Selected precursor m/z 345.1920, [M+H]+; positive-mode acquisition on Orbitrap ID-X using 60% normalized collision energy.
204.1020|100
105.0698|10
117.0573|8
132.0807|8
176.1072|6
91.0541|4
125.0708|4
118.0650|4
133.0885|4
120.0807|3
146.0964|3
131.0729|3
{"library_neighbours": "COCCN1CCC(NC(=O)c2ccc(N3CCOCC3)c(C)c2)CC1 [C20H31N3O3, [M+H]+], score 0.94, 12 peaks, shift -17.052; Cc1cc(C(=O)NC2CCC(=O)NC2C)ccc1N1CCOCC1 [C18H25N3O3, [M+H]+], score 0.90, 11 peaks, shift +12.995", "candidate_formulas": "C18H24N4O3 (-0.3 ppm), C17H32Cl2F2 (-0.5 ppm), C9H26FN8O3P (-0.7 ppm); 22 CHNOPSFCl formulas within 5 ppm", "formula": "C18H24N4O3", "rdbe": "9", "smiles": "Cc1cc(C(=O)NCC(O)c2ccnn2C)ccc1N1CCOCC1"}
